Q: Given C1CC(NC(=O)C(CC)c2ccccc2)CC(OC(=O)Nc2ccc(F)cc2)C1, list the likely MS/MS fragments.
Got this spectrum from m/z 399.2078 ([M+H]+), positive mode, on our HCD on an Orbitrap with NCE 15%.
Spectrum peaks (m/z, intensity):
98.0962	6 C6H12N+
164.1070	14 C10H14NO+
244.1698	100 C16H22NO+
262.1805	3 C16H24NO2+
399.2086	4 C23H28FN2O3+
